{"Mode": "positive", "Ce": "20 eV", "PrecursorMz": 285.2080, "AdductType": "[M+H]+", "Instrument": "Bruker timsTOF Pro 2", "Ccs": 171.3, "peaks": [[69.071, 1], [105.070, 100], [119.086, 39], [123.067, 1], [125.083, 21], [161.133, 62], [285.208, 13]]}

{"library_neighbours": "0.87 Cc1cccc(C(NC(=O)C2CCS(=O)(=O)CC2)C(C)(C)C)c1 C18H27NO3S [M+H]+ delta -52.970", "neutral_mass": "284.2001", "candidate_formulas": "C14H25FN4O (-1.8 ppm), C17H24N4 (+2.2 ppm), C16H29ClN2 (-4.2 ppm), C11H26F2N4O2 (-5.8 ppm); 7 CHNOPSFCl formulas within 10 ppm", "formula": "C17H24N4", "fragments": "161.133 C12H17+, 125.083 C5H9N4+, 119.086 C9H11+, 105.070 C8H9+", "groups": "secondary amine, benzene ring, pyrimidine", "smiles": "Cc1ccccc1C(NCc1nccc(N)n1)C(C)(C)C", "name": "2-({[2,2-dimethyl-1-(2-methylphenyl)propyl]amino}methyl)pyrimidin-4-amine"}
